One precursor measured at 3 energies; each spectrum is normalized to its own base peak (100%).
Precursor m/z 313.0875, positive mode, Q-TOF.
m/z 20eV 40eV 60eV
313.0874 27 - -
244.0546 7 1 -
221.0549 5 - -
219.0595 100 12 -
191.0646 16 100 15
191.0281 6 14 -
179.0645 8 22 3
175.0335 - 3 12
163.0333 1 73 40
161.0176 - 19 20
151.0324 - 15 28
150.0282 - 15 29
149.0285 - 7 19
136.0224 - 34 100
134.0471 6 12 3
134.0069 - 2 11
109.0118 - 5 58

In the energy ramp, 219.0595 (C11H11N2OS+) starts as the base peak and 136.0224 (C7H6NS+) ends as it.
{"adduct": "[M+H]+", "fragments": "219.0595 C11H11N2OS+; 191.0646 C10H11N2S+; 191.0281 C9H7N2OS+; 179.0645 C9H11N2S+; 175.0335 C9H7N2S+; 163.0333 C8H7N2S+; 161.0176 C8H5N2S+; 151.0324 C7H7N2S+", "formula": "C14H12N6OS", "smiles": "CCN(C(=O)Cn1cnc(C#N)n1)c1nc2ccccc2s1"}
